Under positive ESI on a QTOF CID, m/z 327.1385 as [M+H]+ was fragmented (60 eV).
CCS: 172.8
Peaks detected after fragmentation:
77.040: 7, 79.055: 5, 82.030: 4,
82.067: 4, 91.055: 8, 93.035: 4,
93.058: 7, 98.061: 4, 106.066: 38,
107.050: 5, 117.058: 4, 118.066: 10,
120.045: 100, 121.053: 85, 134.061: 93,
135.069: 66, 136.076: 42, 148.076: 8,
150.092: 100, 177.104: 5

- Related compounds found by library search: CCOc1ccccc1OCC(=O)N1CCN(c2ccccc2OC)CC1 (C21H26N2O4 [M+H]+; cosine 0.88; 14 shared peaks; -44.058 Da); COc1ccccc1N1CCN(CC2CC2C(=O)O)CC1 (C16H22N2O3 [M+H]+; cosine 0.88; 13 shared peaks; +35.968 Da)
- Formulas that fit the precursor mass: C15H22N2O4S (+3.7 ppm), C18H18F4O (+5.7 ppm), C12H18N6O5 (-8.1 ppm), C12H24ClFN4OS (-9.6 ppm); 54 CHNOPSFCl formulas within 10 ppm
- What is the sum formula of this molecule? C15H22N2O4S
- Rings/DBs: 6
- Assigned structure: COc1ccccc1N1CCN(C(=O)C(C)S(C)(=O)=O)CC1
